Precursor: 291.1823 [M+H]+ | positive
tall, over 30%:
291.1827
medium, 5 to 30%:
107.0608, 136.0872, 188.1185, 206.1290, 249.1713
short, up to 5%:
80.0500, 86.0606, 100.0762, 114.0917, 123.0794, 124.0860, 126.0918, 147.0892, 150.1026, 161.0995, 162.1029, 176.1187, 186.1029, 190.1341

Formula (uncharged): C15H22N4O2. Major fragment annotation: 249.1713 C13H21N4O+, 206.1290 C11H16N3O+, 188.1185 C11H14N3+, 136.0872 C7H10N3+, 107.0608 C6H7N2+. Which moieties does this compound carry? amide; piperidine; morpholine; pyrimidine. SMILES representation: CC(=O)N1CCOC2CCN(c3ncc(C)c(C)n3)CC21. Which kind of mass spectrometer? Bruker timsTOF Pro 2. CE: stepped 20/40/60 eV. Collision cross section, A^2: 163.0.
